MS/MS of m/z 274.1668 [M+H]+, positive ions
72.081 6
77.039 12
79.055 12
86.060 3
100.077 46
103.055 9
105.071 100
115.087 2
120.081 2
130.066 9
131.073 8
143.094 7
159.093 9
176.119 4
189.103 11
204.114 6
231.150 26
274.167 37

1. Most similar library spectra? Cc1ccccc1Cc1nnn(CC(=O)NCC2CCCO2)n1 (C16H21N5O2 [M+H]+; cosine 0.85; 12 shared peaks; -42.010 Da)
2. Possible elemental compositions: C14H19N5O (+2.1 ppm), C11H20FN5O2 (-2.1 ppm), C8H21F2N5O3 (-6.3 ppm), C9H19F4N5 (+6.8 ppm); 9 CHNOPSFCl formulas within 10 ppm
3. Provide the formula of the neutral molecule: C14H19N5O
4. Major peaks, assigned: 105.071 C8H9+; 103.055 C8H7+; 100.077 C5H10NO+; 79.055 C6H7+; 77.039 C6H5+
5. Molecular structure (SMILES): Cc1ccc(Cc2nnn(CC(=O)NC(C)C)n2)cc1
6. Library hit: 2-{5-[(4-methylphenyl)methyl]-2H-1,2,3,4-tetrazol-2-yl}-N-(propan-2-yl)acetamide
7. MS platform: Bruker timsTOF Pro 2
8. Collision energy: 20/40/60 eV combined
9. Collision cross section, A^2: 168.9
